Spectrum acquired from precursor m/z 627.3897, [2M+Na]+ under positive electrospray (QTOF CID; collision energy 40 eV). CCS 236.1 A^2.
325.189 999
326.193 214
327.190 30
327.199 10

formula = C18H26N2O2
fragments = 325.189 C18H26N2NaO2+
